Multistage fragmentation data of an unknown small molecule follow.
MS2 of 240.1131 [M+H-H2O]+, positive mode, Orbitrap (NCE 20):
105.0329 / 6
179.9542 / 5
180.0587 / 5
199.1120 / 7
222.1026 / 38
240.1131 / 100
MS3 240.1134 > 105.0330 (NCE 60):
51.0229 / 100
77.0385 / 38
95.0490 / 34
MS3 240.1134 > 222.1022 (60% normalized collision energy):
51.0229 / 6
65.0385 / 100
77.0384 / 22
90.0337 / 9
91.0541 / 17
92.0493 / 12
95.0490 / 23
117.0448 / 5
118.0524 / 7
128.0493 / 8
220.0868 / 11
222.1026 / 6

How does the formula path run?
C14H14N3O+ -(C7H9N3)-> C7H5O+
C14H14N3O+ -(H2O)-> C14H12N3+
Determine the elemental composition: C14H15N3O2. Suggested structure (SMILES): [nH]1nc(C2CCCO2)cc1NC(=O)c1ccccc1.
